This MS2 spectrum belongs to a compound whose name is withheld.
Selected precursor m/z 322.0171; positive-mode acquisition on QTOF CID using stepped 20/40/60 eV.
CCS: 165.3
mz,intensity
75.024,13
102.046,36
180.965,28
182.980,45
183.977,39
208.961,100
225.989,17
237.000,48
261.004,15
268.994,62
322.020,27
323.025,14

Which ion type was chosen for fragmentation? [M+H]+. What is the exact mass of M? 321.0113. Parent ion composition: C13H13BrN3O2+. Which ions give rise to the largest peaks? 268.994 C10H10BrN2O2+; 208.961 C9H6BrO+; 182.980 C8H8Br+. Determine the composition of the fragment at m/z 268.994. C10H10BrN2O2+. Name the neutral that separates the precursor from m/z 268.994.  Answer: C3H3N. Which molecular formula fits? C13H12BrN3O2. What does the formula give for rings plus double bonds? 9. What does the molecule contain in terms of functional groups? imide; nitrile; urea; benzene ring; aryl bromide. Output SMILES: N#CCCN1C(=O)CC(c2cccc(Br)c2)NC1=O.
